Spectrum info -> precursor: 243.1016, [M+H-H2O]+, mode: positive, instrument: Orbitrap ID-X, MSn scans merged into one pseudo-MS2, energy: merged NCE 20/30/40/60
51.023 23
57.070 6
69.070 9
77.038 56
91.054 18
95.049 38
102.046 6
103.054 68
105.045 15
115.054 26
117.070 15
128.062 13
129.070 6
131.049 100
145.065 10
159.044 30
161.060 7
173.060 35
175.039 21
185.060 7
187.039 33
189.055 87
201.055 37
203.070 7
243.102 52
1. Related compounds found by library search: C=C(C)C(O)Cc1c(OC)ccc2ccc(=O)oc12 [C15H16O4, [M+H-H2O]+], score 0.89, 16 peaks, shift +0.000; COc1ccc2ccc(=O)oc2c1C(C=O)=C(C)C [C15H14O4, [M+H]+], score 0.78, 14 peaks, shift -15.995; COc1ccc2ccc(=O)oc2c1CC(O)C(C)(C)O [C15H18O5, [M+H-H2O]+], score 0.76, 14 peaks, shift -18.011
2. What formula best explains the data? C15H16O4
3. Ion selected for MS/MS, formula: C15H15O3+
4. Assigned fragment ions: 201.055 C12H9O3+, 189.055 C11H9O3+, 187.039 C11H7O3+, 173.060 C11H9O2+, 159.044 C10H7O2+, 131.049 C9H7O+, 103.054 C8H7+, 77.038 C6H5+
5. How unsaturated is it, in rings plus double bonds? 8
6. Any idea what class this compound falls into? Phenylpropanoids and polyketides / Coumarins and derivatives
7. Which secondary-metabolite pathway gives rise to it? Shikimates and Phenylpropanoids > Coumarins > Simple coumarins
8. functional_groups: alcohol, methoxy, benzene ring
9. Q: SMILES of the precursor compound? COc1ccc2ccc(=O)oc2c1CC=C(C)CO
10. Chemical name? Micromarin F
